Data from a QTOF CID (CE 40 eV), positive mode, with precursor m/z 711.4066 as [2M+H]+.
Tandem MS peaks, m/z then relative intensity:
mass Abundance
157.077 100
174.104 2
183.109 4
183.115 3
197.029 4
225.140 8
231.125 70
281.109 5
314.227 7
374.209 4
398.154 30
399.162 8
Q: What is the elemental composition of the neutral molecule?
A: C19H25N5O2
Q: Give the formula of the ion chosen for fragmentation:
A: C38H51N10O4+
Q: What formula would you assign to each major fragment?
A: 231.125 C12H15N4O+, 157.077 C10H9N2+
Q: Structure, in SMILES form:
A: O=C(CNC(=O)NC1CCCCC1)NCc1ccc(-c2ccn[nH]2)cc1
